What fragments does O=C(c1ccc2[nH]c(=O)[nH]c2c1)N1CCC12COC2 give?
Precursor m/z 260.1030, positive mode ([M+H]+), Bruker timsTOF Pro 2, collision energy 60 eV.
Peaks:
78.0343 19 C5H4N+
90.0354 2 C6H4N+
91.0422 2 C6H5N+
92.0501 3 C6H6N+
104.0496 2
105.0452 100 C6H5N2+
131.0604 3
132.0697 4
133.0403 32 C7H5N2O+
147.0552 17
160.0507 12 C8H6N3O+
161.0346 6 C8H5N2O2+
173.0586 2
174.0665 4 C9H8N3O+
